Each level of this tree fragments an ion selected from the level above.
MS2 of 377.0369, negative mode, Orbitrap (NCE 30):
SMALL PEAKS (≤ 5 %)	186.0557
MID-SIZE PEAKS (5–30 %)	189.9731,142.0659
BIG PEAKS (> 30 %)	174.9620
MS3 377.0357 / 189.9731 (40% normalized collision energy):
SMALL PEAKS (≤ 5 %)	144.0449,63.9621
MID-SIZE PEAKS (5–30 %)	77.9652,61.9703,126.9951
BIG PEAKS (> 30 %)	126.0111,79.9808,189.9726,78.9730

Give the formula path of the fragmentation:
C17H14ClN2O4S-, minus C11H9NO2 gives C6H5ClNO2S-
adduct	[M-H]-
formula	C17H15ClN2O4S
smiles	O=C(O)C(Cc1c[nH]c2ccccc12)NS(=O)(=O)c1ccc(Cl)cc1
